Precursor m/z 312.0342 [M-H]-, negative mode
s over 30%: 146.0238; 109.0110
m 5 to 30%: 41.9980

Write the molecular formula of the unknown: C16H11NO4S
Translate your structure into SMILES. O=C(O)c1ccccc1SCN1C(=O)c2ccccc2C1=O
Which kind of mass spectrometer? Orbitrap ID-X
Collision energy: NCE 60
